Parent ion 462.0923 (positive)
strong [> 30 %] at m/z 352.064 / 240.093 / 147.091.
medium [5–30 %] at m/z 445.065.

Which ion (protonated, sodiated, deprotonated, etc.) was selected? [M+NH4]+
Possible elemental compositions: C18H21ClN2O5S2 (+1.0 ppm), C14H19F2N2O8PS (+3.8 ppm), C12H23ClF2N2O7S2 (-4.2 ppm); 194 CHNOPSFCl formulas within 5 ppm
Give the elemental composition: C18H21ClN2O5S2
What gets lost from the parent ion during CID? H3N (ammonia from the adduct) to 445.065
SMILES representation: CCS(=O)(=O)N1CCCc2cc(NS(=O)(=O)c3cc(Cl)ccc3OC)ccc21
MS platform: Orbitrap ID-X
Which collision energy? stepped or merged NCE 15/20/60
